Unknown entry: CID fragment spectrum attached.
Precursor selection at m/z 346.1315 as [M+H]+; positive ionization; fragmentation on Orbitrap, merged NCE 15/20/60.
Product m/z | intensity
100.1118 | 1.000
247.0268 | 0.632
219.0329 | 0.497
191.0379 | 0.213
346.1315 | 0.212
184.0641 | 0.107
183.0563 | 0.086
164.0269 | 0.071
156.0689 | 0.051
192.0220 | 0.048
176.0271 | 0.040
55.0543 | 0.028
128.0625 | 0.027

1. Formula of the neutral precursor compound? C18H20ClN3O2
2. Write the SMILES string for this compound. O=C(Cn1nc(-c2ccc(Cl)cc2)ccc1=O)N1CCCCCC1
3. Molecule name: 2-(2-(azepan-1-yl)-2-oxoethyl)-6-(4-chlorophenyl)pyridazin-3(2H)-one
